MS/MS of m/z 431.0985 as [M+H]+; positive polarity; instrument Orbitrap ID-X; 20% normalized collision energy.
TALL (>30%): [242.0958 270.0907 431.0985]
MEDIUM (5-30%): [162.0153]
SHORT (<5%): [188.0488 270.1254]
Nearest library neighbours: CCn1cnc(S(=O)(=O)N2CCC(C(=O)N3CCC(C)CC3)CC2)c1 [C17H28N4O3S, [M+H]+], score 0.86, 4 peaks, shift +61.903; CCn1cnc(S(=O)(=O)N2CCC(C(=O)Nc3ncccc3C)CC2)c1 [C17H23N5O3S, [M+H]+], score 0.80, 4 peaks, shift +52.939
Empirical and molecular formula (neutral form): C15H22N6O3S3
What's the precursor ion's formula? C15H23N6O3S3+
Fragment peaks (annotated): 270.0907 C11H16N3O3S+, 242.0958 C10H16N3O2S+, 162.0153 C4H8N3S2+
Structure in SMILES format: CCSc1nnc(NC(=O)C2CCN(S(=O)(=O)c3cn(CC)cn3)CC2)s1
What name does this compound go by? 1-[(1-ETHYL-1H-IMIDAZOL-4-YL)SULFONYL]-N-[5-(ETHYLSULFANYL)-1,3,4-THIADIAZOL-2-YL]PIPERIDINE-4-CARBOXAMIDE
